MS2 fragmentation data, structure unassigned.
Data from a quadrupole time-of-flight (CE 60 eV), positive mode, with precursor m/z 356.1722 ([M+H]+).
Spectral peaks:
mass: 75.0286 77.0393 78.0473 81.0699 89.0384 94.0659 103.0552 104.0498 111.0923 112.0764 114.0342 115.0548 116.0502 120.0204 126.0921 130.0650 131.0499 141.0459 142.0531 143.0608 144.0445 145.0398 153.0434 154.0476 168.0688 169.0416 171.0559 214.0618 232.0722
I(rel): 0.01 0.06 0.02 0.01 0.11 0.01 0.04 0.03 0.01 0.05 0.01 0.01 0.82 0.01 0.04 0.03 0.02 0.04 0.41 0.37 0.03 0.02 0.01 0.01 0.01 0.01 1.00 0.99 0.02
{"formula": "C18H21N5O3", "smiles": "n1c(C(=O)N2CC3OCCN(C)C3C2)cc(C(N)=O)n1-c1ccccc1"}
